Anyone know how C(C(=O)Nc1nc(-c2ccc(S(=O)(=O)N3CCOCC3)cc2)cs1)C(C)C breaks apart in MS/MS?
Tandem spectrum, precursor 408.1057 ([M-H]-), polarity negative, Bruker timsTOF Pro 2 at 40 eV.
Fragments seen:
Masse 71.992 Int. 3 = C2H2NS-
Masse 125.073 Int. 26
Masse 174.026 Int. 11
Masse 189.013 Int. 3
Masse 231.071 Int. 4
Masse 258.084 Int. 100
Masse 323.041 Int. 17
Masse 324.048 Int. 36 = C13H14N3O3S2-
Masse 408.107 Int. 46 = C18H22N3O4S2-
Ion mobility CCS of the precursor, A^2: 207.6
